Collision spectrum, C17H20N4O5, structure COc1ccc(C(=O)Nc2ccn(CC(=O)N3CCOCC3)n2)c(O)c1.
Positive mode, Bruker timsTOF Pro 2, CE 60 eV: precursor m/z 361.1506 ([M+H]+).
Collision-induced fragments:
96.056 999 C4H6N3+
151.039 155 C8H7O3+
100.076 121 C5H10NO+
122.036 59 C5H4N3O+
69.045 55 C3H5N2+
95.050 55 C6H7O+
79.030 37 C4H3N2+
211.119 27 C9H15N4O2+
149.047 24 C6H5N4O+
CCS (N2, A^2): 191.8
